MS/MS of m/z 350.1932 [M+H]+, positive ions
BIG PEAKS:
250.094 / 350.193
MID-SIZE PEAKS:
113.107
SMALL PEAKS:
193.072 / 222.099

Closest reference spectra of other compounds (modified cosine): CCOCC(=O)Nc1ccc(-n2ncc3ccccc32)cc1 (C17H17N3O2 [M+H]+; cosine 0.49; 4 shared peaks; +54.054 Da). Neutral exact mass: 349.1862. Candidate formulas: C15H23N7O3 (-0.9 ppm), C17H26F3NO3 (-1.6 ppm), C17H32ClNO2S (+4.9 ppm), C23H24FNO (+5.0 ppm); 18 CHNOPSFCl formulas within 5 ppm. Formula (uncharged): C15H23N7O3. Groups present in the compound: amide, tertiary amine, piperazine, imidazole, pyrimidine. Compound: 2-[1,3-dimethyl-8-[(4-methylpiperazin-1-yl)methyl]-2,6-dioxopurin-7-yl]acetamide. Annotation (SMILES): CN1CCN(Cc2nc3c(c(=O)n(C)c(=O)n3C)n2CC(N)=O)CC1. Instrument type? Orbitrap ID-X. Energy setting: NCE 20%.
